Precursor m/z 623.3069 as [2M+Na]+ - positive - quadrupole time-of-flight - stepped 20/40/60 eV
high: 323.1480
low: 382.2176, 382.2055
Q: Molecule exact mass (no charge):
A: 300.1586
Q: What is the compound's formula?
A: C16H20N4O2
Q: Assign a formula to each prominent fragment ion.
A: 323.1480 C16H20N4NaO2+
